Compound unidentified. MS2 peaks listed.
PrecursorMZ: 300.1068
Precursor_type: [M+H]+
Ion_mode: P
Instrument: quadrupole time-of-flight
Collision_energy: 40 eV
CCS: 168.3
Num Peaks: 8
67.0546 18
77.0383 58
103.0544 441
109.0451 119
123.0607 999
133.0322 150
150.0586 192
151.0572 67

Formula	C14H18FNO3S
Smiles	O=C(CCc1cccc(F)c1)NC1CCCS(=O)(=O)C1
